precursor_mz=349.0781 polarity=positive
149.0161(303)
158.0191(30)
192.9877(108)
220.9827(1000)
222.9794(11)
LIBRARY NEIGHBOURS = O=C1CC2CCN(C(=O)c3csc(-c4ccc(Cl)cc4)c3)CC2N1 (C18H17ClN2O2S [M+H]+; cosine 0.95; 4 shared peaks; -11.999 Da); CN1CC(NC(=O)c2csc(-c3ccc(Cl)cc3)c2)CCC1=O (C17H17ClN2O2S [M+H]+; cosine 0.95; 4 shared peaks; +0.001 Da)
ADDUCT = [M+H]+
FORMULA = C17H17ClN2O2S
PRECURSOR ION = C17H18ClN2O2S+
SMILES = c1cc(Cl)ccc1-c1cc(C(=O)N(CC)C2CCNC2=O)cs1
INSTRUMENT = Bruker timsTOF Pro 2
COLLISION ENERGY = 40 eV
CCS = 185.7
